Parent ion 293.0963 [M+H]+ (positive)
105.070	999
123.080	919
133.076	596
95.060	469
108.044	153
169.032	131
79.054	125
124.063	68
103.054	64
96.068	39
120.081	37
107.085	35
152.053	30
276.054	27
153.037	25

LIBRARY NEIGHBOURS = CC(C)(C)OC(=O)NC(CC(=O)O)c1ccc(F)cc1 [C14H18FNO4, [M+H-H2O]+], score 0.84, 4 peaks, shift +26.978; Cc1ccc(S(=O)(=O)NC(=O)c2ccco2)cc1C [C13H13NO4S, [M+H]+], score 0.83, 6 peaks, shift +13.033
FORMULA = C14H16N2O3S
FRAGMENTS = 169.032 C8H9O2S+; 124.063 C6H8N2O+; 108.044 C6H6NO+; 105.070 C8H9+; 95.060 C5H7N2+
RDBE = 8
SMILES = c1cc(S(=O)(=O)Nc2nocc2C2CC2)cc(C)c1C
INSTRUMENT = Orbitrap ID-X
COLLISION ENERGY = NCE 30%
